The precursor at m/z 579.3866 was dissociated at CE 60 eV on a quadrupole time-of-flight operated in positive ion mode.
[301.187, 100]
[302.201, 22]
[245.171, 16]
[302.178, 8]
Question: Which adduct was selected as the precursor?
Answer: [2M+Na]+
Question: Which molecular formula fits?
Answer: C16H26N2O2
